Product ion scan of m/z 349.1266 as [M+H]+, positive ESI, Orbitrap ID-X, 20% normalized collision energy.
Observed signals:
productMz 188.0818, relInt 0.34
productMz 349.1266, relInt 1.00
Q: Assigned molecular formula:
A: C17H15F3N4O
Q: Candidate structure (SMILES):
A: Cc1nc2cc(NC(=O)Nc3cccc(C(F)(F)F)c3)ccc2n1C
